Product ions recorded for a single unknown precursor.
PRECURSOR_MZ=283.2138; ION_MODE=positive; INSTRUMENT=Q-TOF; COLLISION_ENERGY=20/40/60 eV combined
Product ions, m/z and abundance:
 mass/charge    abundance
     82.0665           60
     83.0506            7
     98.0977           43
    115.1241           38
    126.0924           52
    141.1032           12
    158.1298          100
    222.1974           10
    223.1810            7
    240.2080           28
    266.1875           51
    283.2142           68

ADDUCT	[M+H]+
FRAGMENTS	266.1875 C14H24N3O2+; 240.2080 C13H26N3O+; 158.1298 C7H16N3O+; 141.1032 C7H13N2O+; 126.0924 C7H12NO+; 115.1241 C6H15N2+; 98.0977 C6H12N+; 82.0665 C5H8N+
FORMULA	C14H26N4O2
GROUPS	amide; secondary amine; urea; piperidine
SMILES	NC(=O)NCC1CCCCN1C(=O)CC1CCNCC1
